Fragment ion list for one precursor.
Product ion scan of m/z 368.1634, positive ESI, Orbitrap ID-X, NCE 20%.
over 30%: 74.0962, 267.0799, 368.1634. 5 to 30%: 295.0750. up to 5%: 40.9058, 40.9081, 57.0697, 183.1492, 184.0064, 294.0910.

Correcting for [M+H]+, the parent compound comes out at 368.1634 - 1.0073 = 367.1561 Da.
Candidates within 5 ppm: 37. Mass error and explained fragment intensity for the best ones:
C18H18FN7O +1.2 ppm, 97%
C17H25N3O4S -1.2 ppm, 97%
C15H19F2N7O2 -1.9 ppm, 97%
C10H25N9O2S2 -3.1 ppm, 97%
Coverage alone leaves C17H25N3O4S and C18H18FN7O tied. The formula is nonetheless C17H25N3O4S (-1.2 ppm, RDBE 7).
Identify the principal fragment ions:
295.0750 C13H15N2O4S+, loss of C4H11N
267.0799 C12H15N2O3S+, loss of C5H11NO
184.0064 C7H6NO3S+, loss of C10H20N2O
183.1492 C10H19N2O+, loss of C7H7NO3S
74.0962 C4H12N+, loss of C13H14N2O4S
57.0697 C4H9+, loss of C13H17N3O4S; butyl cation
Result: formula C17H25N3O4S, SMILES CC(C)CNC(=O)C1CCN(C(=O)c2ccc(S(C)(=O)=O)nc2)CC1
